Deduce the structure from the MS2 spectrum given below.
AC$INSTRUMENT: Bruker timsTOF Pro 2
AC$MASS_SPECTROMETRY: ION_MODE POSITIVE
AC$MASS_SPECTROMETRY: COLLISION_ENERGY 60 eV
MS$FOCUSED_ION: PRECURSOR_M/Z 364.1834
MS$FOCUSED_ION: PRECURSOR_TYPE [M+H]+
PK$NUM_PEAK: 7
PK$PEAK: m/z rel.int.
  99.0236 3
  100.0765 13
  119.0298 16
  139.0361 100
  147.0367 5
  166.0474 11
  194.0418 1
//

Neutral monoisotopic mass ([M+H]+): 364.1834 - 1.0073 = 363.1761 Da
Elemental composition C19H23F2N3O2 (+0.8 ppm, RDBE 9), picked from 54 formulas within 10 ppm.
Can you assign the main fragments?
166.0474 C9H6F2N+, loss of C10H18N2O2
100.0765 C5H10NO+, loss of C14H14F2N2O; methylene-morpholinium
Record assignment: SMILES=Fc1ccc(-c2nc(CN3CCC(CN4CCOCC4)C3)co2)cc1F; formula=C19H23F2N3O2
Stereochemistry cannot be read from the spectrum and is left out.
